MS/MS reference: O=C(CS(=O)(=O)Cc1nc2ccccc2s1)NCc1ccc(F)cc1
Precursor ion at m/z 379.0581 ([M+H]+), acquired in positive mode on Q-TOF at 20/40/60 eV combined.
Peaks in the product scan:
# strong [> 30 %]
109.0452 [C7H6F+] 148.0220 [C8H6NS+] 149.0295 [C8H7NS+] 379.0589 [C17H16FN2O3S2+]
# medium [5–30 %]
190.0329 253.9939 [C10H8NO3S2+]
# weak [≤ 5 %]
83.0295 104.0499 [C7H6N+] 108.0032 150.0183 151.0264 162.0374
CCS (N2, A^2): 180.1
